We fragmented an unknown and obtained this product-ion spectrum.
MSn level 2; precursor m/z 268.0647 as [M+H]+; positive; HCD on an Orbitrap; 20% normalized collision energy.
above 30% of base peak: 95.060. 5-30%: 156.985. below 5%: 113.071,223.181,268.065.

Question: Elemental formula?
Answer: C12H11ClFN3O
Question: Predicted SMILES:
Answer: N(Cc1ccn(C)n1)C(=O)c1ccc(F)cc1Cl
